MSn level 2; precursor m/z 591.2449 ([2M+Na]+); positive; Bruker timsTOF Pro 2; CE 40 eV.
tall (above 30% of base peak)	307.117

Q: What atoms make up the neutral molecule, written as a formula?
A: C15H16N4O2
Q: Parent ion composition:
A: C30H32N8NaO4+
